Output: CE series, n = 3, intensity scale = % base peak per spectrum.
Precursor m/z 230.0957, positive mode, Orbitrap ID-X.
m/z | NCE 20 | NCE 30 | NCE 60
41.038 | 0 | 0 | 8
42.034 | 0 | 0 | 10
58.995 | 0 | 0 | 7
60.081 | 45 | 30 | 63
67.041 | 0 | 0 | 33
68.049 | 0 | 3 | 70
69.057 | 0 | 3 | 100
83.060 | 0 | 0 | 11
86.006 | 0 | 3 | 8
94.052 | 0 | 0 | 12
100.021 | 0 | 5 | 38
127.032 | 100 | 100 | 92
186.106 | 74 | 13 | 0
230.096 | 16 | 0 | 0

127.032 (C5H7N2S+) dominates at low energy and 69.057 (C4H7N+) at high energy.
{"adduct": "[M]+", "fragments": "186.106 C8H16N3S+; 127.032 C5H7N2S+; 69.057 C4H7N+; 68.049 C4H6N+; 67.041 C4H5N+; 60.081 C3H10N+; 42.034 C2H4N+", "formula": "C9H16N3O2S+", "class": "Organic acids and derivatives > Carboxylic acids and derivatives > Amino acids, peptides, and analogues", "np_class": "Alkaloids / Histidine alkaloids", "smiles": "C[N+](C)(C)C(Cc1c[nH]c(=S)[nH]1)C(=O)O", "name": "trimethyl-[(2S)-1-oxidanyl-1-oxidanylidene-3-(2-sulfanylidene-1,3-dihydroimidazol-4-yl)propan-2-yl]azanium"}
